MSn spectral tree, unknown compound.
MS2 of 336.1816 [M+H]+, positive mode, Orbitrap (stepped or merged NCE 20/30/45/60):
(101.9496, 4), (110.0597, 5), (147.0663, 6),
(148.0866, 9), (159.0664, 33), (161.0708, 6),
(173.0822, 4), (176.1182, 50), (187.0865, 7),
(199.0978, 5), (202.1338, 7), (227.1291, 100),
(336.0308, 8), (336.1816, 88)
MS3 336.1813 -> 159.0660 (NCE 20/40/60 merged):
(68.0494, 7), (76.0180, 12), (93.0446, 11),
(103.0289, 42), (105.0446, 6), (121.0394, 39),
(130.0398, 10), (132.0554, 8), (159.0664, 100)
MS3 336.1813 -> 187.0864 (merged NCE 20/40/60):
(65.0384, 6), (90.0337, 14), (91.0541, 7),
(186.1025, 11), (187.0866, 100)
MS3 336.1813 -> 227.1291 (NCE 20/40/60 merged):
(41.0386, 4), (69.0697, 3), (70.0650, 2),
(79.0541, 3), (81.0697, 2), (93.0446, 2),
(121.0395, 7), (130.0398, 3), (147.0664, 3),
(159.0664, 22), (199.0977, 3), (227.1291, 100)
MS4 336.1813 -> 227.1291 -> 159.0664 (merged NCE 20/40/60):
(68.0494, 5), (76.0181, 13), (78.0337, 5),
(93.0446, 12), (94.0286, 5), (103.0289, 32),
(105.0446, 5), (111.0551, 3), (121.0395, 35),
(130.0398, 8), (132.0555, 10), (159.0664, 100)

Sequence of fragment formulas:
C19H22N5O+ -(C11H15NO)-> C8H7N4+
C19H22N5O+ -(C8H11N3)-> C11H11N2O+
FORMULA	C19H21N5O
SMILES	c1ccc2oc(N3CCN(c4ncnc5c4CCCC5)CC3)nc2c1
